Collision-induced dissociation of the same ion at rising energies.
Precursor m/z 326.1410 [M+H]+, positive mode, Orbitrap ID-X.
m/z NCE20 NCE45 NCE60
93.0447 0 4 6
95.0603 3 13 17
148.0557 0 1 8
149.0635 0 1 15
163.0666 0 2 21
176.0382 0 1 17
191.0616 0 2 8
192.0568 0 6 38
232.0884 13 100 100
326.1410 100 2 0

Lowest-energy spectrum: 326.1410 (C17H17FN5O+) on top. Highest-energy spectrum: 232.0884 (C12H11FN3O+) on top.
Fragments	232.0884 C12H11FN3O+; 95.0603 C5H7N2+
Formula	C17H16FN5O
Smiles	n1cnc(C)cc1C(=O)Nc1ccc(-n2nc(C)cc2C)c(F)c1
